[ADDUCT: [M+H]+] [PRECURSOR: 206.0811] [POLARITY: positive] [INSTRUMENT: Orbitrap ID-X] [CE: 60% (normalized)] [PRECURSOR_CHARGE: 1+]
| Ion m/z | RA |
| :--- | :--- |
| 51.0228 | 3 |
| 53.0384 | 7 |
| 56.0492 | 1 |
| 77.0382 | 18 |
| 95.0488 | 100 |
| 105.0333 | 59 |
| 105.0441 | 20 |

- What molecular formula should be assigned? C11H11NO3
- Putative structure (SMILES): O=C(O)C1CCN1C(=O)c1ccccc1
